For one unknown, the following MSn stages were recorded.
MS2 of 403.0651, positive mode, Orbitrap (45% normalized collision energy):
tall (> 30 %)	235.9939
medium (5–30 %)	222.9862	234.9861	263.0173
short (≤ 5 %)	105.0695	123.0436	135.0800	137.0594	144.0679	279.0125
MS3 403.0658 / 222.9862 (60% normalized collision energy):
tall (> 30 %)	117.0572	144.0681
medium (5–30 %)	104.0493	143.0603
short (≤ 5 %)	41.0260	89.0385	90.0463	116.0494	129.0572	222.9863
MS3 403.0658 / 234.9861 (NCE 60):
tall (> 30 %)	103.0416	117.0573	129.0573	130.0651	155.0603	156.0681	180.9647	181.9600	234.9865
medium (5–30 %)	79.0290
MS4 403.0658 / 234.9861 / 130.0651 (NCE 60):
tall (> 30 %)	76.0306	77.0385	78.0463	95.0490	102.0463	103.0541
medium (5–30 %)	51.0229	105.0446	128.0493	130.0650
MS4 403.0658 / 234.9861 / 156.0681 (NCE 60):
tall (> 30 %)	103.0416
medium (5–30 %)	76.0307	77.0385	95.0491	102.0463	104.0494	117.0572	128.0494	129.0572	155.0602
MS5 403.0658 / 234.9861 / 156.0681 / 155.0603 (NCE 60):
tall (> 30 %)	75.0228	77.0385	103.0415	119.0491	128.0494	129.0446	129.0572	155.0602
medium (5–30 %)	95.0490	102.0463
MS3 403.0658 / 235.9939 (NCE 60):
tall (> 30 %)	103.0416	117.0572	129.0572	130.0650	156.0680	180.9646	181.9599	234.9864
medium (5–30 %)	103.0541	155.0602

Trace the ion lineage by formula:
C19H20BrN2O3+, minus C10H12O3 gives C9H8BrN2+
C19H20BrN2O3+, minus C9H12O3 gives C10H8BrN2+, minus Br gives C10H8N2+, minus H gives C10H7N2+
C19H20BrN2O3+, minus C9H11O3 gives C10H9BrN2+
ADDUCT: [M+H]+
FORMULA: C19H19BrN2O3
SMILES: c1(Br)ccc(-c2cn(CC(O)COc3ccc(OC)cc3)cn2)cc1
